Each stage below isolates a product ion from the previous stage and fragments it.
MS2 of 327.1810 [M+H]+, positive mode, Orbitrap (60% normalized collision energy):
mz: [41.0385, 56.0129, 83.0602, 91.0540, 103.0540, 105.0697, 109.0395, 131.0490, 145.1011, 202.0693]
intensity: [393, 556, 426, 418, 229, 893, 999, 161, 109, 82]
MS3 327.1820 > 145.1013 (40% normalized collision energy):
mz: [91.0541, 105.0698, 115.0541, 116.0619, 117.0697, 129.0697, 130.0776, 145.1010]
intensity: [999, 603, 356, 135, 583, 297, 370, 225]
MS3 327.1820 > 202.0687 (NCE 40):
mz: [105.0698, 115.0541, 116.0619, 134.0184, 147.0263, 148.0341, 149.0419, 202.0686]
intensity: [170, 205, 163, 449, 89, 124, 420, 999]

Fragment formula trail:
C18H23N4O2+ -(C7H10N4O2)-> C11H13+
formula	C18H22N4O2
smiles	CC1(C)CN(C(=O)NCc2nc(C3CC3)no2)C1c1ccccc1
